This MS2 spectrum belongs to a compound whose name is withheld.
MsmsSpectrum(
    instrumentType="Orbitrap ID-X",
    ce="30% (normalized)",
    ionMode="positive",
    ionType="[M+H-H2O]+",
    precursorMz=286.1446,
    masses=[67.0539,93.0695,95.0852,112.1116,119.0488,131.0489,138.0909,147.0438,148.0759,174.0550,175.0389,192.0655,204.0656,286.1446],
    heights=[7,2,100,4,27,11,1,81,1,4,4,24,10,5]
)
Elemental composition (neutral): C17H21NO4
Functional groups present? lactone; amide; alcohol; benzene ring
Propose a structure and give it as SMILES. O=C1OC(C(=O)NCC2(O)CCCCC2)Cc2ccccc21
